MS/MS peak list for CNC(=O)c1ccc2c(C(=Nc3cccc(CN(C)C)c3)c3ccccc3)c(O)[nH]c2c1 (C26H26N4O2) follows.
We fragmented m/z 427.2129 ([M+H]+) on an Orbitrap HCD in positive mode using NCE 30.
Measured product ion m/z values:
194.096 2
222.092 3
237.138 2
279.113 10
297.139 21
323.119 2
325.133 61
351.113 7
382.155 100
396.171 4
427.212 5
